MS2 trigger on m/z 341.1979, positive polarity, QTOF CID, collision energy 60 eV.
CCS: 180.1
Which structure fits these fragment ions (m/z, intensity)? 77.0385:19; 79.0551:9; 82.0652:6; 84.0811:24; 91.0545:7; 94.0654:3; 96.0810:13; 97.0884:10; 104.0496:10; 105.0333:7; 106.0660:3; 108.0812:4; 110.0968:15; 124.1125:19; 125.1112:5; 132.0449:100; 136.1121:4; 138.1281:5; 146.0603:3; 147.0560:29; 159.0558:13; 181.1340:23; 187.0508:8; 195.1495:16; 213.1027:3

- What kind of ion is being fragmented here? [M+H]+
- How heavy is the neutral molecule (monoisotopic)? 340.1899
- Which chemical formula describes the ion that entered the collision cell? C19H25N4O2+
- For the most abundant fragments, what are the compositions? 181.1340 C10H17N2O+, 147.0560 C8H7N2O+, 124.1125 C8H14N+, 84.0811 C5H10N+, 77.0385 C6H5+
- Peak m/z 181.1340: C10H17N2O+
- To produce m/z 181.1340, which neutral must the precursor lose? C9H8N2O
- Key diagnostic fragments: 77.0385 = phenyl
- Predicted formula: C19H24N4O2
- Unsaturation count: 10
- Does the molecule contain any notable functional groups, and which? amide, tertiary amine, benzene ring, pyrrolidine
- Suggested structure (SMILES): CN1CCCC1C1CCCN1C(=O)Cn1ncc(=O)c2ccccc21
